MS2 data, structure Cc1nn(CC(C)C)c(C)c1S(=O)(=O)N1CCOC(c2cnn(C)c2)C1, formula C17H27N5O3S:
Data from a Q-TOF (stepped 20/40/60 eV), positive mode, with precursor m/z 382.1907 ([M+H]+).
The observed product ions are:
382.1912 : 0.50 "C17H28N5O3S+", 300.1381 : 0.07 "C13H22N3O3S+", 233.0961 : 0.14, 215.0859 : 0.55, 177.0334 : 0.05, 167.1061 : 1.00, 166.0983 : 0.18 "C8H12N3O+", 159.0231 : 0.25, 151.1241 : 0.05 "C9H15N2+", 150.1033 : 0.36 "C8H12N3+", 136.0877 : 0.52 "C7H10N3+", 121.0767 : 0.06 "C7H9N2+", 111.0557 : 0.06 "C5H7N2O+", 109.0765 : 0.15 "C6H9N2+", 107.0610 : 0.13 "C6H7N2+", 95.0608 : 0.13 "C5H7N2+", 83.0604 : 0.05 "C4H7N2+"
